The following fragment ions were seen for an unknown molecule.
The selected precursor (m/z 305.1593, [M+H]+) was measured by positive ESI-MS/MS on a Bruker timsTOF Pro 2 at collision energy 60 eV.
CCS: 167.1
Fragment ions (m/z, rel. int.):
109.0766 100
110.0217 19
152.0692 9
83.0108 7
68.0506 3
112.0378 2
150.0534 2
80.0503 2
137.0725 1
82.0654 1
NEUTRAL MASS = 304.1511
FRAGMENTS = 152.0692 C6H9F3N+; 110.0217 C3H3F3N+; 109.0766 C6H9N2+
FORMULA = C13H19F3N4O
SMILES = Cc1n[nH]c(C)c1CC(=O)NC1CCN(CC(F)(F)F)C1
